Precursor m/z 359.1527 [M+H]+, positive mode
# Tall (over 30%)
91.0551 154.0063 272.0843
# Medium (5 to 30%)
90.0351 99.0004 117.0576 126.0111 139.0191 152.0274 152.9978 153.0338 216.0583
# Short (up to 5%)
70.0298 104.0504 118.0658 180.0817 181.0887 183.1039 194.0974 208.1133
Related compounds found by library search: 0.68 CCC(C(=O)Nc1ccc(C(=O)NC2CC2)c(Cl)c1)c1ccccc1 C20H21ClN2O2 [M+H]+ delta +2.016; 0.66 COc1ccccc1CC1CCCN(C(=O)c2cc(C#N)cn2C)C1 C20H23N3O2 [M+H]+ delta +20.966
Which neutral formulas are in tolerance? C20H23ClN2O2 (+1.7 ppm), C18H22N4O2S (-2.6 ppm), C21H26OS2 (+8.1 ppm), C25H23Cl (-9.5 ppm); 77 CHNOPSFCl formulas within 10 ppm
Suggest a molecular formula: C20H23ClN2O2
Substructure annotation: amide; aniline nitrogen; benzene ring; morpholine; aryl chloride
Q: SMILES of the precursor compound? c1ccccc1CCCNc1ccc(C(=O)N2CCOCC2)c(Cl)c1
MS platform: Bruker timsTOF Pro 2
Energy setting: 60 eV
Collision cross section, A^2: 187.7
